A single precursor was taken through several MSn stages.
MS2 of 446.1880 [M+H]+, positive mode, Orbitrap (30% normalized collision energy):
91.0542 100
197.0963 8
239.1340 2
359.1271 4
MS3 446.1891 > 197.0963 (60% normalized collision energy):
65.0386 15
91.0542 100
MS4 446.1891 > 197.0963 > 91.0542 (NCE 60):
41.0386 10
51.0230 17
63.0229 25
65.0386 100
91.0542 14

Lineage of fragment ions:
C26H25FN3O3+ -(C12H12FN3O2)-> C14H13O+ -(C7H6O)-> C7H7+
formula: C26H24FN3O3
smiles: c1cc(OCc2ccccc2)ccc1CN(Cc1ccc(F)cc1)Cc1ncc(C(=O)O)[nH]1
